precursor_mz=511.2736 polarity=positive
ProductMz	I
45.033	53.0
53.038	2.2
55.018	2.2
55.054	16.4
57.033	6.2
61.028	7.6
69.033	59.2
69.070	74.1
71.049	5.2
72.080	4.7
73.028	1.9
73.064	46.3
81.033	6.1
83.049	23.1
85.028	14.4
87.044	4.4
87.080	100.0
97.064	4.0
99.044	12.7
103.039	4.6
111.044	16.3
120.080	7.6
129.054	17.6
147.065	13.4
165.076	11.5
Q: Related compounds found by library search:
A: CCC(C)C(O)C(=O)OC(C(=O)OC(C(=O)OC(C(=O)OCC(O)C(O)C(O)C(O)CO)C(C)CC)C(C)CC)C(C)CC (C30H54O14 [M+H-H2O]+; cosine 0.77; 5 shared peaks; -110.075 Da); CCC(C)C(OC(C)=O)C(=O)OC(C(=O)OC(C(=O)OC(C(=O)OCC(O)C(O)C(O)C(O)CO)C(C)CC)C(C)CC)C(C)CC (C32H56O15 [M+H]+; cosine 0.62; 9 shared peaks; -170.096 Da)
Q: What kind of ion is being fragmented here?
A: [M+H]+
Q: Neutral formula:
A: C23H42O12
Q: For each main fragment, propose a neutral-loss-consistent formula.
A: 129.054 C6H9O3+, 87.080 C5H11O+, 83.049 C5H7O+, 73.064 C4H9O+, 69.070 C5H9+, 69.033 C4H5O+, 55.054 C4H7+, 45.033 C2H5O+
Q: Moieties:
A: ester; alcohol
Q: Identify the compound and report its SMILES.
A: CCC(C)C(O)C(=O)OC(C(=O)OC(C(=O)OCC(O)C(O)C(O)C(O)CO)C(C)CC)C(C)C
Q: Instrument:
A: Orbitrap ID-X
Q: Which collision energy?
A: NCE 60%
